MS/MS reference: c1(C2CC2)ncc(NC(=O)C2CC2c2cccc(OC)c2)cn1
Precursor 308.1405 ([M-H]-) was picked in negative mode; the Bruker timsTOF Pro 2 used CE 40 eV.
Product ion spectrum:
134.073; 999
132.057; 997
119.063; 396
147.083; 267
131.050; 258
107.060; 217
173.064; 25
